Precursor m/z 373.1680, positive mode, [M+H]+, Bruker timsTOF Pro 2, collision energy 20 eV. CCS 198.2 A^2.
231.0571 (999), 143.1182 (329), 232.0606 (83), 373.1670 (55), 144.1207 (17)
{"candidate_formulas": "C11H28N6O4S2 (-1.7 ppm), C10H23F2N8O3P (+2.3 ppm), C19H21FN4O3 (+2.6 ppm), C11H20N10O5 (-2.9 ppm), C14H24N6O4S (+7.4 ppm); 81 CHNOPSFCl formulas within 10 ppm", "formula": "C19H21FN4O3", "precursor_ion": "C19H22FN4O3+", "fragments": "231.0571 C12H8FN2O2+, 143.1182 C7H15N2O+", "groups": "tertiary amine; urea; benzene ring; pyridine; piperazine; morpholine; aryl fluoride", "name": "N-[6-(4-fluorophenoxy)pyridin-3-yl]-octahydropyrazino[2,1-c][1,4]oxazine-8-carboxamide", "smiles": "C1CN2CCN(C(=O)Nc3ccc(Oc4ccc(F)cc4)nc3)CC2CO1"}
